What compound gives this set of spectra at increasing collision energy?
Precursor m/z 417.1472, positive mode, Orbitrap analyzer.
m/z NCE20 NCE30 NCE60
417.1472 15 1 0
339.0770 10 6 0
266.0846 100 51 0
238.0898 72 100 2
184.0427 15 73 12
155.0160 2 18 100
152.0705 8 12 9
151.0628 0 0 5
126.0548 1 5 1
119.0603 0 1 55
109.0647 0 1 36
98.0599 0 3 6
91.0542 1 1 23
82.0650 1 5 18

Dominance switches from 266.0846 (C13H16NO3S+) to 155.0160 (C7H7O2S+) across the collision energy range.
{"adduct": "[M+H]+", "fragments": "266.0846 C13H16NO3S+, 238.0898 C12H16NO2S+, 184.0427 C8H10NO2S+, 155.0160 C7H7O2S+, 152.0705 C8H10NO2+, 109.0647 C7H9O+, 91.0542 C7H7+, 82.0650 C5H8N+", "formula": "C21H24N2O5S", "smiles": "Cc1ccc(S(=O)(=O)N2CCC(C(=O)Nc3ccc4c(c3)OCCO4)CC2)cc1"}
